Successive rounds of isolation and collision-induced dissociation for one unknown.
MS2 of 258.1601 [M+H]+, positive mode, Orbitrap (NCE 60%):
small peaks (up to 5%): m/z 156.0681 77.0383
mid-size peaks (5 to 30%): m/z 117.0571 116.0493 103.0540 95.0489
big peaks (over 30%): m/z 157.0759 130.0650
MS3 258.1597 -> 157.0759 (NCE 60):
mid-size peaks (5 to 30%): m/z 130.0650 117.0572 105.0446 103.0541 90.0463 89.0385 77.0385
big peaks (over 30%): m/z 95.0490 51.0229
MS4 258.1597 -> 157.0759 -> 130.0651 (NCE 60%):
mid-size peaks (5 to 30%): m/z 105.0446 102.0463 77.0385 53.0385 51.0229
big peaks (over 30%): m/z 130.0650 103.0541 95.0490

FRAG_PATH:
C15H20N3O+ -(C5H11NO)-> C10H9N2+ -(CHN)-> C9H8N+
Q: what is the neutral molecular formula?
C15H19N3O
Molecular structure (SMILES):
OC1CCN(Cc2ccn(-c3ccccc3)n2)CC1
